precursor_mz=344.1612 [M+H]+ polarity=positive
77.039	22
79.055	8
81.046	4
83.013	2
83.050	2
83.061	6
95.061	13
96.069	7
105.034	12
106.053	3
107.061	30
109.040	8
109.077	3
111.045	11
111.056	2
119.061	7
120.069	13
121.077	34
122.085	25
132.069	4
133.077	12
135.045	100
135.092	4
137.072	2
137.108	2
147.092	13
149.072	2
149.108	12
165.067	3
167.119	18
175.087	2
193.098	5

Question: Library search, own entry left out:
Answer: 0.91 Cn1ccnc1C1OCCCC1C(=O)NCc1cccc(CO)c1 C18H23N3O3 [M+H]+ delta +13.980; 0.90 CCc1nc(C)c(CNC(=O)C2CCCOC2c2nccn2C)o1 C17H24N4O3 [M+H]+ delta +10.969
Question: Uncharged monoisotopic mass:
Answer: 343.1532
Question: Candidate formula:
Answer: C18H21N3O4
Question: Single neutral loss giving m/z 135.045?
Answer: C10H15N3O2
Question: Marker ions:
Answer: 135.045 = methylenedioxybenzyl or methoxybenzoyl; 77.039 = phenyl
Question: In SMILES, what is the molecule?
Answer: Cn1ccnc1C1OCCCC1C(=O)NCc1ccc2c(c1)OCO2
Question: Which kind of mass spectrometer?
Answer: Bruker timsTOF Pro 2
Question: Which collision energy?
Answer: 60 eV
Question: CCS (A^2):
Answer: 179.3
